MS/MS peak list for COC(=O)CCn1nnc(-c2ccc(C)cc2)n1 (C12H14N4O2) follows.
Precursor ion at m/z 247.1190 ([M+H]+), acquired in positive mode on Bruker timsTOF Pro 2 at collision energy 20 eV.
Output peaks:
87.0445: 999 [C4H7O2+], 102.0554: 25, 118.0656: 139, 145.0763: 27, 161.0827: 215 [C8H9N4+], 175.0978: 64 [C9H11N4+], 204.1029: 55, 247.1195: 902 [C12H15N4O2+]
